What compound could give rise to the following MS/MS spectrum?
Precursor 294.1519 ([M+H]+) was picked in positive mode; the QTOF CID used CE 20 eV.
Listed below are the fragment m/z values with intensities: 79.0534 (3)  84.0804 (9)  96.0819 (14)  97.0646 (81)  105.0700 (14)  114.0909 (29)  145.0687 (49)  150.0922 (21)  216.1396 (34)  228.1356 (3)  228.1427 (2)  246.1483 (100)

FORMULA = C16H23NO2S
SMILES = CSC1(CNC(=O)Cc2cccc(C)c2)CCOCC1
